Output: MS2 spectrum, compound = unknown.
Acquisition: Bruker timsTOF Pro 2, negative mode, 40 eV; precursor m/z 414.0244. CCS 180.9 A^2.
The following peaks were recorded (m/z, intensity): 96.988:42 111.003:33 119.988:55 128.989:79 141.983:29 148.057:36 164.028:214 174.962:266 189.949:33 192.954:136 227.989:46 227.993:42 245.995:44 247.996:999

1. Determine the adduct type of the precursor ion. [M+HCOO]-
2. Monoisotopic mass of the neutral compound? 369.0272
3. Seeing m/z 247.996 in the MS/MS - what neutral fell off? C5H10O4S
4. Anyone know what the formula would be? C13H17ClFNO4S2
5. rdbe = 5
6. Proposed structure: C1CC1N(C(C)CS(C)(=O)=O)S(=O)(=O)c1ccc(Cl)cc1F
